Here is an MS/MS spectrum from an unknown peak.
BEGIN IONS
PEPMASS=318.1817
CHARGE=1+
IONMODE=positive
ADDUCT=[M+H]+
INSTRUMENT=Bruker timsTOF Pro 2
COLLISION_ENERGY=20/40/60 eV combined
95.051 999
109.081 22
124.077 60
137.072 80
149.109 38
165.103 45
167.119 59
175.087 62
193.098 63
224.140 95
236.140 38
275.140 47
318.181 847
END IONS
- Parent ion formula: C17H24N3O3+
- Fragment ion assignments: 224.140 C11H18N3O2+; 193.098 C10H13N2O2+; 175.087 C10H11N2O+; 137.072 C7H9N2O+; 95.051 C6H7O+
- m/z 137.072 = C7H9N2O+
- From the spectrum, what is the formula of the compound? C17H23N3O3
- What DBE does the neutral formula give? 8
- Annotation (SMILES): Cc1ccc(CN(C)C(=O)C2CCCOC2c2ccnn2C)o1
